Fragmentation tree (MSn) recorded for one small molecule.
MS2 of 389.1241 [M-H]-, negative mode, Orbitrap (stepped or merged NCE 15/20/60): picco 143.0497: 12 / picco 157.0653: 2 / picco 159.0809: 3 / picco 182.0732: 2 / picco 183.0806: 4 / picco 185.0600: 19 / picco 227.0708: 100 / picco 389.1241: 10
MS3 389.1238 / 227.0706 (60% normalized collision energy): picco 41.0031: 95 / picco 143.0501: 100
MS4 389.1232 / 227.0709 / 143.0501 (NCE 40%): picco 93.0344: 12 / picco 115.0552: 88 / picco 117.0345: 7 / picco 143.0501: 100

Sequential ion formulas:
C20H21O8-, minus C6H10O5 gives C14H11O3-, minus C4H4O2 gives C10H7O-
formula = C20H22O8
np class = Shikimates and Phenylpropanoids > Stilbenoids > Monomeric stilbenes
name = Resveratrol 3-Glucoside
smiles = OCC1OC(Oc2cc(O)cc(C=Cc3ccc(O)cc3)c2)C(O)C(O)C1O
reported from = Vitis vinifera, Picea sitchensis, Picea obovata, Picea koraiensis and 44 more
